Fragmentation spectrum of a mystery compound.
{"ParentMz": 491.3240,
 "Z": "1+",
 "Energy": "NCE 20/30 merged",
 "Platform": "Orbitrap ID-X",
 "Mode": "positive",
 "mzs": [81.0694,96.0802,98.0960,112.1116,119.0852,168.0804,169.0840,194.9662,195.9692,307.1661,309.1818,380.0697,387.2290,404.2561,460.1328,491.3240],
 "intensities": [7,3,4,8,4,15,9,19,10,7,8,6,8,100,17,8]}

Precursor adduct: [M+H]+. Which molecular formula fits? C27H38N8O. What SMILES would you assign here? NC1CCC(Nc2nc(Nc3ccc(CN4CCOCC4)cc3)c3ncn(C4CCCC4)c3n2)CC1. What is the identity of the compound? FLT3-IN-3.
